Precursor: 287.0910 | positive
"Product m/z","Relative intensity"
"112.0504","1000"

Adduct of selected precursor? [M+H]+. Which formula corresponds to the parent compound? C9H11FN6O4. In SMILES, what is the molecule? [N-]=[N+]=NC1(CO)OC(n2ccc(N)nc2=O)C(F)C1O. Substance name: Azvudine. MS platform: Orbitrap ID-X. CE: NCE 15%.
